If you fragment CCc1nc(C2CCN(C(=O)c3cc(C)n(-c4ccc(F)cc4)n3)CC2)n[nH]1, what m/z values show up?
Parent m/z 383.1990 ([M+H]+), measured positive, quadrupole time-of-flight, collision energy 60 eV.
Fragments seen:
| Peak m/z | norm. int. % |
| :--- | :--- |
| 95.0296 | 2 |
| 101.0392 | 2 |
| 107.0298 | 6 |
| 121.0453 | 3 |
| 128.0500 | 3 |
| 133.0330 | 3 |
| 134.0407 | 29 |
| 136.0563 | 3 |
| 146.0406 | 2 |
| 148.0563 | 16 |
| 155.0611 | 3 |
| 160.0439 | 72 |
| 173.0515 | 3 |
| 174.0591 | 6 |
| 175.0672 | 6 |
| 203.0623 | 100 |
CCS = 189.9
